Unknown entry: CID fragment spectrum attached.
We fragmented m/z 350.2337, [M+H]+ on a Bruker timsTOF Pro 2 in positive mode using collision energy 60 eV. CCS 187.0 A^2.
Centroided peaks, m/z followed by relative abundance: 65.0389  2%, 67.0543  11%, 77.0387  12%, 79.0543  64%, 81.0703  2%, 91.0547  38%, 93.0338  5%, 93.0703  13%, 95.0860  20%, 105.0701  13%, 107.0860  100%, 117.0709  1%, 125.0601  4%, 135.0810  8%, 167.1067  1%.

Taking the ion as [M+H]+, the neutral mass is 350.2337 - 1.0073 = 349.2264 Da.
Formula: C20H31NO4, +3.2 ppm, RDBE 6 (one of 17 candidates at 10 ppm).
Which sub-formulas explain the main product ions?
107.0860 C8H11+, loss of C12H21NO4
95.0860 C7H11+, loss of C13H21NO4
93.0703 C7H9+, loss of C13H23NO4
91.0547 C7H7+, loss of C13H25NO4
79.0543 C6H7+, loss of C14H25NO4
Fragment-to-structure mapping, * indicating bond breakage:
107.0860 *C12CCC(*)(CC1)CC2
95.0860 *CC1(*)CCCCC1
93.0703 *CC1(*)CCCCC1
79.0543 *C1(*)CCCCC1
Verdict: COC(=O)C12CCC(C(=O)N3CCOC4(CCCCC4)C3)(CC1)CC2 (formula C20H31NO4).
